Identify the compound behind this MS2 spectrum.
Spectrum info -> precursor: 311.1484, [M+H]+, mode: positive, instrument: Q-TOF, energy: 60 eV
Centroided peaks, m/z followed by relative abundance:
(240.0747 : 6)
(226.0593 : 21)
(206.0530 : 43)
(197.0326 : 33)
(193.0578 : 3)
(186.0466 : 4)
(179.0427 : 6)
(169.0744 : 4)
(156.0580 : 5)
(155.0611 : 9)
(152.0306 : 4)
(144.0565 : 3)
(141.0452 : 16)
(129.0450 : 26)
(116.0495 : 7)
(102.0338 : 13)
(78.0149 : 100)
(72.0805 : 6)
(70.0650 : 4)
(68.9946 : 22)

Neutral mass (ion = [M+H]+): 311.1484 - 1.0073 = 310.1411 Da.
10 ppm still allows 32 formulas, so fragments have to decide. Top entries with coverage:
C15H17F3N4 +1.9 ppm, 96%
C14H22ClF3N2 -4.0 ppm, 63%
C10H20F2N6OS +7.7 ppm, 54%
Selected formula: C15H17F3N4 (error +1.9 ppm, RDBE 8).
Annotated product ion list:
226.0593 C10H7F3N3+, loss of C5H11N
206.0530 C10H6F2N3+, loss of C5H12FN
197.0326 C9H4F3N2+, loss of C6H14N2
129.0450 C8H5N2+, loss of C7H13F3N2
68.9946 CF3+, loss of C14H18N4
Pieces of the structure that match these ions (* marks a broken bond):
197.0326 *c1nc(C(F)(F)F)nc2ccccc12
129.0450 *c1nc(*)c2ccccc2n1
68.9946 *C(F)(F)F
These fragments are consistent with 4-(4-methyl-1,4-diazepan-1-yl)-2-(trifluoromethyl)quinazoline, C15H17F3N4 (CN1CCCN(c2nc(C(F)(F)F)nc3ccccc23)CC1).
Exact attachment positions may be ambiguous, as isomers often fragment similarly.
